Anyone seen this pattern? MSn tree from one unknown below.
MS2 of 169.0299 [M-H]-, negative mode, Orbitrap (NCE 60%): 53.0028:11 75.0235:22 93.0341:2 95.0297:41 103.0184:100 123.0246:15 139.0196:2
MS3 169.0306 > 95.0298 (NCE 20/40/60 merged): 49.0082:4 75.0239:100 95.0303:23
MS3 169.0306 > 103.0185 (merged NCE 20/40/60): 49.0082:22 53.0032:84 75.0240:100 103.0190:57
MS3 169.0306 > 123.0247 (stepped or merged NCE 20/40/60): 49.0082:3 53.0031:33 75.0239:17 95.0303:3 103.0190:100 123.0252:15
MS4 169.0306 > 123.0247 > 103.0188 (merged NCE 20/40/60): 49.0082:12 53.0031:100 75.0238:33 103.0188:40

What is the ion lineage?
C8H6FO3- -(C2H2O3)-> C6H4F-
C8H6FO3- -(CH3FO2)-> C7H3O-
C8H6FO3- -(CH2O2)-> C7H4FO- -(FH)-> C7H3O-
formula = C8H7FO3
smiles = O=C(O)C(O)c1ccc(F)cc1
name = 4-Fluoromandelic acid
